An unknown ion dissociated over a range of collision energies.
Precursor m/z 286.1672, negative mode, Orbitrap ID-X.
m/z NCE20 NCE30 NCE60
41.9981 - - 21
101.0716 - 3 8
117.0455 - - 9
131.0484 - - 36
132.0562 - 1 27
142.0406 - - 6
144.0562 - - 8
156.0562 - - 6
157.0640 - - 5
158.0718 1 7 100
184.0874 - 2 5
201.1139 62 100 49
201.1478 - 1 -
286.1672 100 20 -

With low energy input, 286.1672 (C15H20N5O-) is the prominent product ion; with high energy input, 158.0718 (C9H8N3-) is.
adduct: [M-H]-
fragments: 201.1139 C11H13N4-; 158.0718 C9H8N3-; 132.0562 C7H6N3-; 131.0484 C7H5N3-; 41.9981 CNO-
formula: C15H21N5O
smiles: CN(C)CC(=O)N1CCN(c2cccc3[nH]cnc23)CC1
